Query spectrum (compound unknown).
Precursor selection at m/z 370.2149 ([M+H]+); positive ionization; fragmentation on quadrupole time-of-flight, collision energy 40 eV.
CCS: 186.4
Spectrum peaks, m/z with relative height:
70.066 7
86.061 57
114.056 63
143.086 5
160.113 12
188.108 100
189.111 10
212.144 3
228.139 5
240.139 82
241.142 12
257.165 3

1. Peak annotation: 257.165 C16H21N2O+; 240.139 C16H18NO+; 228.139 C15H18NO+; 188.108 C12H14NO+; 160.113 C11H14N+; 114.056 C5H8NO2+; 86.061 C4H8NO+; 70.066 C4H8N+
2. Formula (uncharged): C21H27N3O3
3. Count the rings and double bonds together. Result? 10
4. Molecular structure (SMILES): CC(=O)N(C)CC(=O)N1CCCC1c1nc(-c2ccccc2)c(C(C)C)o1
5. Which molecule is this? N-methyl-N-(2-oxo-2-{2-[4-phenyl-5-(propan-2-yl)-1,3-oxazol-2-yl]pyrrolidin-1-yl}ethyl)acetamide
